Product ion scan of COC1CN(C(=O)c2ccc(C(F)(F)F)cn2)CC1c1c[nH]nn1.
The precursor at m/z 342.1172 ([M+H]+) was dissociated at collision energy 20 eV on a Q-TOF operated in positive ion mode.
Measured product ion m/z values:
342.1179, 100% C14H15F3N5O2+
108.0687, 30%
264.0749, 29%
174.0169, 26% C7H3F3NO+
282.0857, 23%
297.0854, 16%
256.0702, 14%
146.0217, 14% C6H3F3N+
229.0589, 13% C10H8F3N2O+
314.1119, 11%
80.0504, 9%
112.0761, 9% C6H10NO+
Ion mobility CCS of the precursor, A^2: 172.0
